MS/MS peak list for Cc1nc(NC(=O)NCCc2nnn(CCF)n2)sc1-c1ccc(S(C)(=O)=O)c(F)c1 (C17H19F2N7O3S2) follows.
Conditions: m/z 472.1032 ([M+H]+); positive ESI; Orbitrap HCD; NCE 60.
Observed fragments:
BEGIN PEAKS
313.011/46
266.016/6
250.021/2
234.026/93
208.047/2
166.025/5
164.051/4
160.099/100
115.067/31
103.067/87
95.060/2
76.056/3
62.040/18
56.050/5
47.029/2
END PEAKS
